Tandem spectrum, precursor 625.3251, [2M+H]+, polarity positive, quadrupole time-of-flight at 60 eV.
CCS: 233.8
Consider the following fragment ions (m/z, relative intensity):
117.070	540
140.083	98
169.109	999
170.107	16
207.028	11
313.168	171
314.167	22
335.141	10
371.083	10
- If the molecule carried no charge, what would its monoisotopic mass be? 312.1586
- Precursor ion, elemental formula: C34H41N8O4+
- Major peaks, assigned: 313.168 C17H21N4O2+; 169.109 C7H13N4O+; 117.070 C9H9+
- What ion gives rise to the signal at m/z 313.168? C17H21N4O2+
- Elemental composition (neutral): C17H20N4O2
- Unsaturation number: 10
- Which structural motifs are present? amide, benzene ring, piperidine
- Annotation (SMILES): O=C(C1Cc2ccccc2C1)N1CCCC(c2nc(=O)[nH][nH]2)C1
- What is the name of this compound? 5-[1-(2,3-dihydro-1H-indene-2-carbonyl)piperidin-3-yl]-2,3-dihydro-1H-1,2,4-triazol-3-one
